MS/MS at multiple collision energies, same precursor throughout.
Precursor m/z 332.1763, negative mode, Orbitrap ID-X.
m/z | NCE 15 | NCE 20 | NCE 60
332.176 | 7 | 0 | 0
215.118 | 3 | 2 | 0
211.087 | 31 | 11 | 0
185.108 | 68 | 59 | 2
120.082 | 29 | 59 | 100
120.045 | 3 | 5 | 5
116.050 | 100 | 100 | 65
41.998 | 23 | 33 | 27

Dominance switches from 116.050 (C8H6N-) to 120.082 (C8H10N-) across the collision energy range.
1. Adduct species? [M-H]-
2. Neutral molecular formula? C21H23N3O
3. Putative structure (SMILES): CCc1ccc(NC(=O)N2CCCC2C(C#N)c2ccccc2)cc1
